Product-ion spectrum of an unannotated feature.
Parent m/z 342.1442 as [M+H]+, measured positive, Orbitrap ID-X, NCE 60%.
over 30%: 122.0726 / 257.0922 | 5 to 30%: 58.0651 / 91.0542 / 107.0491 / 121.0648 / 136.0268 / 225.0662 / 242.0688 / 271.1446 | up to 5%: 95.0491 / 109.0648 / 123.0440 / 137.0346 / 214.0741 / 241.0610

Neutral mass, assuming [M+H]+: 342.1442 - 1.0073 = 341.1369 Da.
Neutral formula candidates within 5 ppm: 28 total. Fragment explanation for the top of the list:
C12H20N7O3P +1.2 ppm, 98%
C18H19N3O4 -1.9 ppm, 100%
C11H16FN9O3 +2.7 ppm, 98%
Assigned: C18H19N3O4; ppm error -1.9; rings + double bonds 11.
Can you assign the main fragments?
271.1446 C16H19N2O2+, loss of C2HNO2
257.0922 C14H13N2O3+, loss of C4H7NO
242.0688 C13H10N2O3+, loss of C5H10NO
225.0662 C13H9N2O2+, loss of C5H11NO2
136.0268 C6H4N2O2+, loss of C12H16NO2
122.0726 C8H10O+, loss of C10H10N3O3
121.0648 C8H9O+, loss of C10H11N3O3
107.0491 C7H7O+, loss of C11H13N3O3
91.0542 C7H7+, loss of C11H13N3O4
Bond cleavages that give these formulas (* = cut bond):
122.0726 *c1ccc(C)c(OC)c1
121.0648 *c1ccc(C)c(OC)c1
91.0542 *c1ccc(C)c(*)c1
It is AUT1, C18H19N3O4; SMILES string CCC1NC(=O)N(c2ccc(Oc3ccc(C)c(OC)c3)nc2)C1=O.
